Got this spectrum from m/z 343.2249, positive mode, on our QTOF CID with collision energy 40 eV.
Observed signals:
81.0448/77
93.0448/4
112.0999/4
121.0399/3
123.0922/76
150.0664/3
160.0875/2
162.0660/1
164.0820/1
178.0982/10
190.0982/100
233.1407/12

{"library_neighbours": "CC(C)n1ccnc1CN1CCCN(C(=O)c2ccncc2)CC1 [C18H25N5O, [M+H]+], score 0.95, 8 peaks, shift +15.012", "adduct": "[M+H]+", "formula": "C18H26N6O", "smiles": "Cc1cnc(C(=O)N2CCCN(Cc3nccn3C(C)C)CC2)cn1"}
